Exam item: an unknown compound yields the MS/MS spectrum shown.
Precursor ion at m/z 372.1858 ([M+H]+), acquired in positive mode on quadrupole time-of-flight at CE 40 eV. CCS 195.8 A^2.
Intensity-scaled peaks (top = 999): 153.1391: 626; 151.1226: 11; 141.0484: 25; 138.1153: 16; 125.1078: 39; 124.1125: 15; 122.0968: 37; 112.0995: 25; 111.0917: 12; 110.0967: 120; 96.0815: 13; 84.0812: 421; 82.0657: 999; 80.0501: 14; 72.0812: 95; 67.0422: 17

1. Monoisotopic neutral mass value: 371.1780
2. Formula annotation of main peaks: 153.1391 C9H17N2+; 125.1078 C7H13N2+; 122.0968 C8H12N+; 110.0967 C7H12N+; 84.0812 C5H10N+; 82.0657 C5H8N+; 72.0812 C4H10N+
3. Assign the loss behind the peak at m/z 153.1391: C10H9N3OS
4. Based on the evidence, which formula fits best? C19H25N5OS
5. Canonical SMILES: Cc1ccc(NC(=O)c2nnc(CN3CCC(N4CCCC4)C3)s2)cc1
